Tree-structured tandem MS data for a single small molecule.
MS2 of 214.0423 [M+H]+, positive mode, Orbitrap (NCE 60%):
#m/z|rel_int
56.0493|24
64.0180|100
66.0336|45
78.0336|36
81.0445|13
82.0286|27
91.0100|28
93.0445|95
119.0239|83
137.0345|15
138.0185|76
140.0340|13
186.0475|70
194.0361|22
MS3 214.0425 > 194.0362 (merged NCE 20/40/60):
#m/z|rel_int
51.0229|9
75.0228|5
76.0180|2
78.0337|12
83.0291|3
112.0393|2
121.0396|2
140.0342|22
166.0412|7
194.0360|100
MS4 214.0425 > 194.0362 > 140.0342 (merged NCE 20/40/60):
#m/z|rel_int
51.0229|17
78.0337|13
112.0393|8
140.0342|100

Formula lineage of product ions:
C8H6F2N3O2+ -(FH)-> C8H5FN3O2+
Question: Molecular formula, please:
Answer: C8H5F2N3O2
Question: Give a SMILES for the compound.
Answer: O=C(O)c1ccc2nnc(C(F)F)n2c1
